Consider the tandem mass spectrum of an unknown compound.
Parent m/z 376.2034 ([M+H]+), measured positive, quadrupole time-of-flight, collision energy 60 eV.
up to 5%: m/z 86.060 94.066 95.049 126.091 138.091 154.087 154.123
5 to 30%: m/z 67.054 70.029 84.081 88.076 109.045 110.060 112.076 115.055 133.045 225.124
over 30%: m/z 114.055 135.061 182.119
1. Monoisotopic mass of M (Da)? 375.1958
2. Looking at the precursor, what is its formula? C20H27FN3O3+
3. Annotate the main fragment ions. 135.061 C9H8F+, 133.045 C9H6F+, 115.055 C9H7+, 114.055 C5H8NO2+, 70.029 C3H4NO+
4. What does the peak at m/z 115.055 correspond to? C9H7+
5. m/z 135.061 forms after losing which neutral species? C11H19N3O3
6. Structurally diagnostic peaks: 109.045 = fluorobenzyl; 84.081 = tetrahydropyridinium (piperidine type)
7. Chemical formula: C20H26FN3O3
8. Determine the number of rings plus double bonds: 9
9. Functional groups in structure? amide, urea, benzene ring, piperidine, morpholine, aryl fluoride
10. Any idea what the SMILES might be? O=C(NC1CCc2c(F)cccc21)N1CCC(C(=O)N2CCOCC2)CC1
